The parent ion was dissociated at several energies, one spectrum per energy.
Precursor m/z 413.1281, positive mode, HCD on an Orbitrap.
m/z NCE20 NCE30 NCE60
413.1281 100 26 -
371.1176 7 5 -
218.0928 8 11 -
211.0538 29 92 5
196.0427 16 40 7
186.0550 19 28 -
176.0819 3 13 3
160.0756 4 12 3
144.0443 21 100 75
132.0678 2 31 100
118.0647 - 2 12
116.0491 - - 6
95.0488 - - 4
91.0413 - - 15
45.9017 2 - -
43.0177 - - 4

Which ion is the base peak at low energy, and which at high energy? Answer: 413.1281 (C20H21N4O4S+) and 132.0678 (C8H8N2+), respectively.
1. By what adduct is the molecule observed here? [M+H]+
2. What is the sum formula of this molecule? C20H20N4O4S
3. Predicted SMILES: CC(=NNC(=O)c1c(-c2ccccc2)noc1C)c1ccc(NS(C)(=O)=O)cc1
